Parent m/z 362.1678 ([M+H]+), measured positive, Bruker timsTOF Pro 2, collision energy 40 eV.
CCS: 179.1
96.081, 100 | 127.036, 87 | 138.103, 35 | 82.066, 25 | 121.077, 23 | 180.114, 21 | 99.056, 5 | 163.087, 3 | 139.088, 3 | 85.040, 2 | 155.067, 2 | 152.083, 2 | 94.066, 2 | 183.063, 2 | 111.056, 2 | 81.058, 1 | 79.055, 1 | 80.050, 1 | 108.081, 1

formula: C19H21F2N3O2
smiles: Cc1nnc(C23CCC2CCN3C(=O)CCCc2c(F)cccc2F)o1
